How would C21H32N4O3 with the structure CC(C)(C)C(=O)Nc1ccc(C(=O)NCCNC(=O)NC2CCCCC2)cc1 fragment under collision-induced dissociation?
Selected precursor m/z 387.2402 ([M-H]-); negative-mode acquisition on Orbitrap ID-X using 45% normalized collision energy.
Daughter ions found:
BEGIN PEAKS
41.998|4 CNO-
44.998|4
85.040|2 C3H5N2O-
176.108|19 C11H14NO-
245.129|12 C14H17N2O2-
262.156|100 C14H20N3O2-
288.136|4 C15H18N3O3-
END PEAKS
